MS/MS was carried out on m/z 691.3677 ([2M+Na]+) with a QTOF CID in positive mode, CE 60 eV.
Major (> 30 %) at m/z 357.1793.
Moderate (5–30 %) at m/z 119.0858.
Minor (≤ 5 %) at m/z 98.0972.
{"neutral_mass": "334.1893", "formula": "C18H26N2O4", "precursor_ion": "C36H52N4NaO8+", "fragments": "357.1793 C18H26N2NaO4+, 119.0858 C9H11+", "groups": "amide, methoxy, tertiary amine, benzene ring, morpholine", "smiles": "COc1ccc(OC)c(NC(=O)CN2CCOC3CCCCC32)c1"}
